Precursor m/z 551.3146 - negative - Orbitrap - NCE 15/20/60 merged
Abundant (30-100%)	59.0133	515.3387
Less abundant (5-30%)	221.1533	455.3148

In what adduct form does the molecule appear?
[M+Cl]-
Candidate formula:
C31H48O6
Which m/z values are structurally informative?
59.0133 = acetate or sugar cross-ring ion
Biosynthetic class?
Terpenoids; Triterpenoids; Fusidane triterpenoids
Which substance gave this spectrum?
fusidic acid
Propose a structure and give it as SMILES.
CC(=O)OC1CC2(C)C(CC(O)C3C4(C)CCC(O)C(C)C4CCC32C)C1=C(CCC=C(C)C)C(=O)O
Reported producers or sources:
Escherichia coli
